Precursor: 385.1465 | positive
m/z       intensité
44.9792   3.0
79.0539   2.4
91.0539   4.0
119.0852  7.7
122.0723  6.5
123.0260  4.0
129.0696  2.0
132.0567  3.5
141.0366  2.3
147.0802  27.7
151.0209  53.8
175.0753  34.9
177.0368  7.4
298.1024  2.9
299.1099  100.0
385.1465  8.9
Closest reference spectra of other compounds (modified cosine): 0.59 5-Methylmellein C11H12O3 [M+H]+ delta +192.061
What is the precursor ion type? [M+H]+
Chemical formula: C22H24O4S
Determine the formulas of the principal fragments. 299.1099 C18H19O2S+; 177.0368 C10H9OS+; 175.0753 C11H11O2+; 151.0209 C8H7OS+; 147.0802 C10H11O+; 122.0723 C8H10O+; 119.0852 C9H11+; 91.0539 C7H7+
Is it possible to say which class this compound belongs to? Linear 1,3-diarylpropanoids / Chalcones and dihydrochalcones
Structure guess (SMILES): CSc1ccc(C(=O)C=Cc2cc(C)c(OC(C)(C)C(=O)O)c(C)c2)cc1
Known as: Elafibranor
MS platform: Orbitrap ID-X
Energy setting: stepped or merged NCE 15/20/60
